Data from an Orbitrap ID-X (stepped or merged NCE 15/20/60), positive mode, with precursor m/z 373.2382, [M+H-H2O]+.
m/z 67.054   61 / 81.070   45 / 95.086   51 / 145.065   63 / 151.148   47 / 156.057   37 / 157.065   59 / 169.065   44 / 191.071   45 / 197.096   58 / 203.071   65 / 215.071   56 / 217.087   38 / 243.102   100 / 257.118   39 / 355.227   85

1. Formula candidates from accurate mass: C24H30N4O (-1.2 ppm), C23H34O5 (+2.2 ppm), C13H32F2N6O5 (+3.2 ppm); 20 CHNOPSFCl formulas within 5 ppm
2. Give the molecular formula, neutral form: C23H34O5
3. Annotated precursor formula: C23H33O4+
4. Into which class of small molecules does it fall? Benzenoids > Benzene and substituted derivatives > Phenoxyacetic acid derivatives
5. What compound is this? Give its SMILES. c1(OCC(=O)O)cccc2c1CC1CC(O)C(CCC(O)CCCCC)C1C2
6. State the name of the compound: Treprostinil
